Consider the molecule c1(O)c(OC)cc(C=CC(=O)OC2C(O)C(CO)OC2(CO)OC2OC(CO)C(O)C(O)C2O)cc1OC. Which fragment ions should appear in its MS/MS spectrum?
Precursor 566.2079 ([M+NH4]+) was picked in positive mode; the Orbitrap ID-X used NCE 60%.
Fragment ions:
<91.0542, 0.08>
<119.0492, 0.33>
<147.0441, 0.34>
<175.0393, 1.00>
<179.0707, 0.03>
<207.0654, 0.55>
